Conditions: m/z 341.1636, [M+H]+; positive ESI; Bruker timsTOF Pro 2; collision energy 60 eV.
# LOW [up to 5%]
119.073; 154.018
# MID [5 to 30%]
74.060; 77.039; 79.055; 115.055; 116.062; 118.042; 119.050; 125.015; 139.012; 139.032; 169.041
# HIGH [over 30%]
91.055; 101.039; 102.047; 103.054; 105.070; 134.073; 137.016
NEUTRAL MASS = 340.1554
FORMULA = C17H25ClN2O3
DIAGNOSTIC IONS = 125.015 = chlorobenzyl; 91.055 = benzyl/tropylium; 77.039 = phenyl
GROUPS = methoxy; urea; benzene ring; aryl chloride
SMILES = COCC(NC(=O)NC1CCOC(C)(C)C1)c1ccc(Cl)cc1
